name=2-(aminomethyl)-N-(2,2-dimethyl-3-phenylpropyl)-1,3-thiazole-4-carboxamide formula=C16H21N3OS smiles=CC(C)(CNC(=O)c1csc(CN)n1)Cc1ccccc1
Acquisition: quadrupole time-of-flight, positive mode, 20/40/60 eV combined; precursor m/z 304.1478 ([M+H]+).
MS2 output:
• 91.0543 ... 602 (C7H7+)
• 98.0064 ... 100 (C4H4NS+)
• 105.0702 ... 227
• 111.9854 ... 510 (C4H2NOS+)
• 124.9932 ... 97 (C5H3NOS+)
• 126.0011 ... 173 (C5H4NOS+)
• 141.0122 ... 477 (C5H5N2OS+)
• 142.0707 ... 86
• 158.0388 ... 138 (C5H8N3OS+)
• 159.1172 ... 107
• 186.0375 ... 151
• 202.0327 ... 107
• 214.0323 ... 123
• 216.0455 ... 89
• 228.0483 ... 97
• 231.0592 ... 218
• 270.0954 ... 663 (C16H16NOS+)
• 287.1216 ... 425 (C16H19N2OS+)
• 304.1485 ... 1000 (C16H22N3OS+)
CCS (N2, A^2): 170.7
